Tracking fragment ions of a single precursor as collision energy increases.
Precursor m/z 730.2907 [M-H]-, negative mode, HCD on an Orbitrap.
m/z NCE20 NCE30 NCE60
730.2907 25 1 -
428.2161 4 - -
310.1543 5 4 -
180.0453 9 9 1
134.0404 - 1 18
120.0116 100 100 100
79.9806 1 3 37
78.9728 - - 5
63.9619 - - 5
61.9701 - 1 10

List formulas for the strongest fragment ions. 79.9806 H2NO2S-; 61.9701 NOS-. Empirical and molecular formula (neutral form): C35H46FN5O9S. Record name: Danoprevir. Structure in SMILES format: CC(C)(C)OC(=O)NC1CCCCCC=CC2CC2(C(=O)NS(=O)(=O)C2CC2)NC(=O)C2CC(OC(=O)N3Cc4cccc(F)c4C3)CN2C1=O.
